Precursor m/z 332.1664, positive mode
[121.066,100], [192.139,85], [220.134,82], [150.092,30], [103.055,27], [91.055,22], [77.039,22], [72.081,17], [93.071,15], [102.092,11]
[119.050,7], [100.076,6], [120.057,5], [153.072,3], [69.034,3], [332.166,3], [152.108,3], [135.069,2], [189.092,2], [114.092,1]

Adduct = [M+H]+
Neutral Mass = 331.1584
Formula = C19H22FNO3
Precursor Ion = C19H23FNO3+
Fragments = 120.057 C8H8O+; 102.092 C5H12NO+; 100.076 C5H10NO+; 77.039 C6H5+; 72.081 C4H10N+
Smiles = CN(CCc1ccccc1O)C(=O)C(C)(C)Oc1ccc(F)cc1
Instrument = Bruker timsTOF Pro 2
Collision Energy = 20/40/60 eV combined
Ccs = 174.2
